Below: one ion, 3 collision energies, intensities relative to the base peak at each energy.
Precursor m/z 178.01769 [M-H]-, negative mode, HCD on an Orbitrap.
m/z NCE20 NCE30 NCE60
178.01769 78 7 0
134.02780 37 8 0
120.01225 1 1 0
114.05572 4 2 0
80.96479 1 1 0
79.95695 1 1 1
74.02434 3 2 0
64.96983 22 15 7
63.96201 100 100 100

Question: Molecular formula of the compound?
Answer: C5H9NO4S
Question: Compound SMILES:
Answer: C1CCN(CC(=O)O)S1(=O)=O
